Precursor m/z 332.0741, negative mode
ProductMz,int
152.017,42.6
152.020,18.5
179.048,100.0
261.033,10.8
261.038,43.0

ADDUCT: [M-H]-
FORMULA: C12H19N3O4S2
RDBE: 5
SMILES: CC(=O)NCc1ccc(S(=O)(=O)N(C)CC(=O)N(C)C)s1
INSTRUMENT: Bruker timsTOF Pro 2
COLLISION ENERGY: 20 eV
CCS: 169.9
